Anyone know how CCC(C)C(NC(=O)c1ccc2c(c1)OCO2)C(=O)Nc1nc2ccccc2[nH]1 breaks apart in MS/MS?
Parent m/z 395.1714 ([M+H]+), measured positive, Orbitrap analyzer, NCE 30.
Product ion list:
134.0710  1.00 [C7H8N3+]
149.0231  0.20 [C8H5O3+]
234.1125  0.11 [C13H16NO3+]
262.1082  0.02 [C14H16NO4+]
